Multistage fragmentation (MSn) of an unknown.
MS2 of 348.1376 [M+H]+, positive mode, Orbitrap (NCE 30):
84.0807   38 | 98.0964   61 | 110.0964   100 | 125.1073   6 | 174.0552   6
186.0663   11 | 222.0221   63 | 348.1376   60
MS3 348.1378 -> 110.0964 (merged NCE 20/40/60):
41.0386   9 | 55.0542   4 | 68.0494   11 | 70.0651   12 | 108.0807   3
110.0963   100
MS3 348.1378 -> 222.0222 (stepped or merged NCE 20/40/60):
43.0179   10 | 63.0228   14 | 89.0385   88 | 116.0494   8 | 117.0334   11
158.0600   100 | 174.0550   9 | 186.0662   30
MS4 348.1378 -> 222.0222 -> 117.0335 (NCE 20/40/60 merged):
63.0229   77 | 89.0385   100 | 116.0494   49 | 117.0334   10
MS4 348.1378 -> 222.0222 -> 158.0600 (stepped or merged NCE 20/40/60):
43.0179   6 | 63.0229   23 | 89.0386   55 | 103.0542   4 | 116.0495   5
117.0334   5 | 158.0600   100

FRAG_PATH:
C17H22N3O3S+ -(C10H10N2O3S)-> C7H12N+
C17H22N3O3S+ -(C7H14N2)-> C10H8NO3S+ -(O2S)-> C10H8NO+
formula	C17H21N3O3S
smiles	c1(C)nc(-c2ccc(S(=O)(=O)N3CC(N4CCCC4)C3)cc2)co1
